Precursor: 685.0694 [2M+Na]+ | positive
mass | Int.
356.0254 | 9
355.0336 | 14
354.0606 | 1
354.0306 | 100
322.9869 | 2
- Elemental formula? C12H12Cl2FN5O
- Which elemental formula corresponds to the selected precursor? C24H24Cl4F2N10NaO2+
- Instrument: Bruker timsTOF Pro 2
- Collision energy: 40 eV
- Collision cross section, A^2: 231.9
